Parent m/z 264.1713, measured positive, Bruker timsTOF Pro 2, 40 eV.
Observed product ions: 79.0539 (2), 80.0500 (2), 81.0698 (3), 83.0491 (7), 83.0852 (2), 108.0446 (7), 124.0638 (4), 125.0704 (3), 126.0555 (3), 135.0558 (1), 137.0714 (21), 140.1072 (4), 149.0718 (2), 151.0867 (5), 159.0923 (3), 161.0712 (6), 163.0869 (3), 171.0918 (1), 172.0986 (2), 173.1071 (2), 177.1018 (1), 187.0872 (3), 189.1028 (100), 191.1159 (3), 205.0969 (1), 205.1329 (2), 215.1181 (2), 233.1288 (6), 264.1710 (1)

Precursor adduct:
[M+H]+
Formula:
C14H21N3O2
Please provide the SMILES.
OCc1ccnc(N2CCC(CC(=O)NC)CC2)c1
Proposed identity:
2-{1-[4-(hydroxymethyl)pyridin-2-yl]piperidin-4-yl}-N-methylacetamide
